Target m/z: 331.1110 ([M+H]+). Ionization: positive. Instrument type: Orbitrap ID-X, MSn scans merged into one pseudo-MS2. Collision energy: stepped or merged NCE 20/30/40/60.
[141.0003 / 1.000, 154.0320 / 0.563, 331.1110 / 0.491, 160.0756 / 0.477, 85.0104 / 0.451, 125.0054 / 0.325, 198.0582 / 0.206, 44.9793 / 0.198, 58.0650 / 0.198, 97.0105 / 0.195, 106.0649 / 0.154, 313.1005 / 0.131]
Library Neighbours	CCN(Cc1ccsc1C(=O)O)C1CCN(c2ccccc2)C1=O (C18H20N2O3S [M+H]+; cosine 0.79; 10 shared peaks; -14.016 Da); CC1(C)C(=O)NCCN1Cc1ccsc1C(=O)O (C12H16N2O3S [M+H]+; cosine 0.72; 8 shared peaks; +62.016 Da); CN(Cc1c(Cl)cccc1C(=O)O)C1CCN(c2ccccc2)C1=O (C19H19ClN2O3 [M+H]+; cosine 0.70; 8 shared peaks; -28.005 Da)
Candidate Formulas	C17H18N2O3S (-0.3 ppm), C14H22ClF3OS (+1.6 ppm), C17H15F5O (-1.8 ppm), C14H16F2N2O5 (+3.0 ppm); 36 CHNOPSFCl formulas within 5 ppm
Formula	C17H18N2O3S
Groups	carboxylic acid; lactam; tertiary amine; benzene ring; thiophene
Smiles	CN(Cc1ccsc1C(=O)O)C1CCN(c2ccccc2)C1=O
